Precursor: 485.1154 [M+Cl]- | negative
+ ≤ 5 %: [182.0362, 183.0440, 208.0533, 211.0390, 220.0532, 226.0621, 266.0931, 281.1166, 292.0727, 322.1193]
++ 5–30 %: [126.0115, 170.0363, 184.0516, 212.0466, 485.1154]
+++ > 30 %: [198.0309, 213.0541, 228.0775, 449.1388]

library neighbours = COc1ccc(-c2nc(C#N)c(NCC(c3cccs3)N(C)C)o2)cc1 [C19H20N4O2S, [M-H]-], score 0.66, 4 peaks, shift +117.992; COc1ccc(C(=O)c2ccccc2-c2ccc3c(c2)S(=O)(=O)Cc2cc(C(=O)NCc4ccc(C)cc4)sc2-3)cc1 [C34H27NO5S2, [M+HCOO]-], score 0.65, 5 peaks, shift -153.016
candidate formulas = C24H23ClN4O3 (+0.3 ppm), C33H22S (+3.9 ppm), C16H27ClF4N4O2S (-4.3 ppm), C17H25F2N4O6P (-4.4 ppm); 135 CHNOPSFCl formulas within 5 ppm
formula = C24H23ClN4O3
fragments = 449.1388 C24H22ClN4O3-; 228.0775 C12H10N3O2-; 212.0466 C11H6N3O2-; 184.0516 C10H6N3O-; 126.0115 C6H5ClN-
smiles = COc1cc2ncc(C#N)c(N3CCC(C(=O)Nc4cccc(Cl)c4)CC3)c2cc1OC
name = N-(3-CHLOROPHENYL)-1-(3-CYANO-6,7-DIMETHOXYQUINOLIN-4-YL)PIPERIDINE-4-CARBOXAMIDE
instrument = Orbitrap ID-X, MSn scans merged into one pseudo-MS2
collision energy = merged NCE 15/20/40/60
